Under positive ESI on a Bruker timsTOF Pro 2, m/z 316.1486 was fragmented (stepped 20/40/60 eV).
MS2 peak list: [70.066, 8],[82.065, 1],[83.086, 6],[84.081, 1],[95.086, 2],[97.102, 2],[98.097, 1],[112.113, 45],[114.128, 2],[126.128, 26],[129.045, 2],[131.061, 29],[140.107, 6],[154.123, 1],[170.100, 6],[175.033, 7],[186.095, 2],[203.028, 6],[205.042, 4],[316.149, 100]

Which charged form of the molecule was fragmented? [M+H]+
Formula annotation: C17H21N3OS
Enter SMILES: CC1CC(C)CN(C(=O)CSc2ncnc3ccccc23)C1
Common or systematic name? 1-(3,5-dimethylpiperidin-1-yl)-2-(quinazolin-4-ylsulfanyl)ethan-1-one
